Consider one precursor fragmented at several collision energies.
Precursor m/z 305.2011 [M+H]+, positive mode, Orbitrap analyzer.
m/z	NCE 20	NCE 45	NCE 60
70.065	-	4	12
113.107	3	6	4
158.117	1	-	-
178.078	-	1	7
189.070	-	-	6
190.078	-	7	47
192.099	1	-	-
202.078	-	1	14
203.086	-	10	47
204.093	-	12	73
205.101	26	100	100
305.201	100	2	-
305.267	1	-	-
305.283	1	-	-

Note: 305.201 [C21H25N2+] is the top peak at low CE, replaced by 205.101 [C16H13+] once the energy is high.
Formula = C21H24N2
Smiles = CN1CCN(CC2c3ccccc3C=Cc3ccccc32)CC1
